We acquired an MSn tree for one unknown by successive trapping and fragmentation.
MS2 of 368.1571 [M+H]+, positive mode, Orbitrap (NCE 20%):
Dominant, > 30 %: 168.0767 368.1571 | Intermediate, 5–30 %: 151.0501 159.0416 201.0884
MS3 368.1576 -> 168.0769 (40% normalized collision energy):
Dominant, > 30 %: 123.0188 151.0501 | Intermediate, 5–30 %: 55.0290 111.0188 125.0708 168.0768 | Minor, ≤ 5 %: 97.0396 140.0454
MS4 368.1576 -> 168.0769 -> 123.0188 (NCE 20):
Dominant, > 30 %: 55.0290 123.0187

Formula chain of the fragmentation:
C18H21F3N3O2+ -(C11H11F3)-> C7H10N3O2+ -(C2H7N)-> C5H3N2O2+
1. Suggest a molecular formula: C18H20F3N3O2
2. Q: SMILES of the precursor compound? CC(C)C(NC(=O)c1cnn2c1OCCC2)c1cccc(C(F)(F)F)c1
